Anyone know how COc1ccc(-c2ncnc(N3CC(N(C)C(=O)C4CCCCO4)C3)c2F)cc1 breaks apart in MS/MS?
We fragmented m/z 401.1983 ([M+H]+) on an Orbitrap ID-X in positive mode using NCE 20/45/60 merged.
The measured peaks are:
85.0645 ... 7% = C5H9O+;
98.0597 ... 5% = C5H8NO+;
98.0959 ... 4% = C6H12N+;
182.1174 ... 4% = C10H16NO2+;
232.0881 ... 34% = C12H11FN3O+;
258.1037 ... 30% = C14H13FN3O+;
317.1407 ... 5% = C16H18FN4O2+;
401.1981 ... 100% = C21H26FN4O3+
